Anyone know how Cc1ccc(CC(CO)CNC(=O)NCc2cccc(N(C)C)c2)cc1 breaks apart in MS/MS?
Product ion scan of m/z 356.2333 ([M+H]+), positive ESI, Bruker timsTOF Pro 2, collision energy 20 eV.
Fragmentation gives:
strong (>30%): 180.1387 [C11H18NO+]
medium (5-30%): 356.2338 [C21H30N3O2+] 134.0967 [C9H12N+] 177.1026 [C10H13N2O+] 145.1013 [C11H13+]
weak (<5%): 151.1231 [C9H15N2+] 338.2237 [C21H28N3O+] 105.0701 [C8H9+] 162.1275 [C11H16N+] 313.2266
